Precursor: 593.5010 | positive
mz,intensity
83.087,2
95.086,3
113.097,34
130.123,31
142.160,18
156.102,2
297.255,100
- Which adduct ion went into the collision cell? [2M+H]+
- Which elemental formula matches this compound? C17H32N2O2
- Fragment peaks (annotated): 297.255 C17H33N2O2+, 142.160 C9H20N+, 130.123 C7H16NO+, 113.097 C7H13O+
- Can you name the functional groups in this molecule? urea
- Structure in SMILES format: CC1CC(C)CC(CNC(=O)NCC2CCOCC2C)C1
- Compound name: 3-[(3,5-dimethylcyclohexyl)methyl]-1-[(3-methyloxan-4-yl)methyl]urea
- Which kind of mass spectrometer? Bruker timsTOF Pro 2
- Which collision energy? stepped 20/40/60 eV
- Collision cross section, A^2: 260.0
